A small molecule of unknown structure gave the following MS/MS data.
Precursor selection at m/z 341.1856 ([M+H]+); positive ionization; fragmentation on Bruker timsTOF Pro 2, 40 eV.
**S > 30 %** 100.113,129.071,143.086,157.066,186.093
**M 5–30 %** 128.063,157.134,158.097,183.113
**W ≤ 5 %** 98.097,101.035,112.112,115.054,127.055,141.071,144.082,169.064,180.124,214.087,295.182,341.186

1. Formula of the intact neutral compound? C20H24N2O3
2. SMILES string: CC1CCN(C(=O)CN2C(=O)CC3(CCc4ccccc43)C2=O)CC1
